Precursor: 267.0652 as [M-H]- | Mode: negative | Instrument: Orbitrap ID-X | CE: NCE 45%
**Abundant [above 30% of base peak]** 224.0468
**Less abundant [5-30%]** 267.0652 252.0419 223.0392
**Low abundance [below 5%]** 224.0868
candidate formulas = C11H21ClOS2 (+0.9 ppm), C8H16N2O6S (-1.6 ppm), C9H14F6S (+1.6 ppm), C6H14Cl2N8 (+2.3 ppm), C16H12O4 (-4.0 ppm); 19 CHNOPSFCl formulas within 5 ppm
formula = C16H12O4
fragments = 252.0419 C15H8O4-, 224.0468 C14H8O3-, 223.0392 C14H7O3-
class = Benzenoids > Anthracenes
np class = Polyketides > Polycyclic aromatic polyketides
smiles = c12ccccc1C(=O)c1cc(O)c(C)c(OC)c1C2=O
name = Rubiadin 1-methyl ether
